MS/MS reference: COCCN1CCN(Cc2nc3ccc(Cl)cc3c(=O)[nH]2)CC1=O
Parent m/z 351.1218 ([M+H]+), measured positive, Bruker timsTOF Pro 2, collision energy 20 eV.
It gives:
351.1230:100 333.1120:7 323.1279:48 319.0965:29 236.0591:7 171.1136:52 158.1049:4 157.0976:6 143.1186:28 125.0715:22 102.0918:15
